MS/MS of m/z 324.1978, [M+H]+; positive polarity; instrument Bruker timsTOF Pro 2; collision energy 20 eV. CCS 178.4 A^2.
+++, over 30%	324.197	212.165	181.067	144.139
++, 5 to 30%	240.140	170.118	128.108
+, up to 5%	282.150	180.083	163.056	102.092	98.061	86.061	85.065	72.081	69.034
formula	C18H26FNO3
smiles	CC(C)N(C(=O)CCCOc1ccccc1F)C1CCOCC1
